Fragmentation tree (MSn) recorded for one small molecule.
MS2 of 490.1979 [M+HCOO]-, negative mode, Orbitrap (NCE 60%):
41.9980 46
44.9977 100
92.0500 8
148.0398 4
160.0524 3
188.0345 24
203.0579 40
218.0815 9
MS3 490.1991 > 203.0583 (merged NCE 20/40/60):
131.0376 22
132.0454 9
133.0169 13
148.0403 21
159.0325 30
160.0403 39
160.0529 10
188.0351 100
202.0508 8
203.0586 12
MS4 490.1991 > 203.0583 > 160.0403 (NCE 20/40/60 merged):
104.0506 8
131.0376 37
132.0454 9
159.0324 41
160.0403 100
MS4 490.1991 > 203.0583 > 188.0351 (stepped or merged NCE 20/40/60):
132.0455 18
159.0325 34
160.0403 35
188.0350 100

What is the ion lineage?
C27H28N3O6- -(C16H19N2O3)-> C11H9NO3- -(C2H3O)-> C9H6NO2-
C27H28N3O6- -(C16H19N2O3)-> C11H9NO3- -(CH3)-> C10H6NO3-
Neutral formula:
C26H27N3O4
Compound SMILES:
COc1ccc(N2CC(NC(=O)NC(c3ccccc3)c3ccccc3)CC2=O)cc1OC
